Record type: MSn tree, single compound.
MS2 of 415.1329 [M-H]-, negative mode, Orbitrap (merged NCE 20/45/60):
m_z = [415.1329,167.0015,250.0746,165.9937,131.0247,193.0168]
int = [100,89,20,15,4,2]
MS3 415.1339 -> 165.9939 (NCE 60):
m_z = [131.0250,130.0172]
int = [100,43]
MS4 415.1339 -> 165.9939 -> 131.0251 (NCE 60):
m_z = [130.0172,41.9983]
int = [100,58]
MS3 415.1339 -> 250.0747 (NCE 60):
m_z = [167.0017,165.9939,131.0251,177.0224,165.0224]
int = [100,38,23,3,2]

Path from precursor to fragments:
C21H21ClFN4O2- -(C14H18FN2O)-> C7H3ClN2O- -(Cl)-> C7H3N2O-
C21H21ClFN4O2- -(C9H8FNO)-> C12H13ClN3O-
formula: C21H22ClFN4O2
smiles: O=C(NCCN1CCC(n2c(=O)[nH]c3cc(Cl)ccc32)CC1)c1ccc(F)cc1
name: Halopemide
